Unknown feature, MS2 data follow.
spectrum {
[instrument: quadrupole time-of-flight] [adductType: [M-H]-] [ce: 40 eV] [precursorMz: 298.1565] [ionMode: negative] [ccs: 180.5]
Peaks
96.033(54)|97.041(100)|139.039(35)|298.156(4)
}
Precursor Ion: C17H20N3O2-
Fragments: 139.039 C5H5N3O2-, 97.041 C4H5N2O-, 96.033 C4H4N2O-
Formula: C17H21N3O2
Groups: amide, benzene ring, imidazole
Name: 5-methyl-2-oxo-N-(1-phenylcyclohexyl)-2,3-dihydro-1H-imidazole-4-carboxamide
Smiles: Cc1[nH]c(=O)[nH]c1C(=O)NC1(c2ccccc2)CCCCC1
